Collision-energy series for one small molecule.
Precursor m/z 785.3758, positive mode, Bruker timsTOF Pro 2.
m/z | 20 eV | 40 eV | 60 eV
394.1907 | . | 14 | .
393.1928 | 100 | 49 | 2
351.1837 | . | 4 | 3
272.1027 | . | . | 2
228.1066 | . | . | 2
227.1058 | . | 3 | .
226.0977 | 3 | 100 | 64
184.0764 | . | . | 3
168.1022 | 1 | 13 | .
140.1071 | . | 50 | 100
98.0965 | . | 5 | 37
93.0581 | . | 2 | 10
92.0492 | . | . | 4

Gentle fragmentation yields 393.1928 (C22H25N4O3+) as the main ion, while stronger fragmentation makes 140.1071 (C8H14NO+) the main ion.
- PRECURSOR_TYPE: [2M+H]+
- What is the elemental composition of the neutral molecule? C22H24N4O3
- Structure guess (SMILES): O(Cc1cccnc1)c1ccc(-c2noc(C(NC(C)=O)C3CCCC3)n2)cc1
